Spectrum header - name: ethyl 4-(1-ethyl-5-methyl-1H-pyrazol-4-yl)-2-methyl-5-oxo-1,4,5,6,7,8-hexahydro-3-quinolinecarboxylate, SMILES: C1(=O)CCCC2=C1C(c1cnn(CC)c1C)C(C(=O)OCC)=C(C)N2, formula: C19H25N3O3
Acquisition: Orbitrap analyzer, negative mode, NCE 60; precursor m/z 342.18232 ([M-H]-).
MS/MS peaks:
peaks <- data.frame(mz = c(232.09680, 203.05768, 191.05769, 186.05516, 174.05536, 160.07579, 159.06799, 158.06018, 149.04692, 109.07639, 81.04514),
  intensity = c(51, 31, 12, 7, 10, 46, 100, 33, 8, 34, 53),
  label = c("C13H14NO3-", "C11H9NO3-", "C10H9NO3-", "C11H8NO2-", "C10H8NO2-", "C10H10NO-", "C10H9NO-", "C10H8NO-", "C8H7NO2-", "C6H9N2-", "C4H5N2-"))
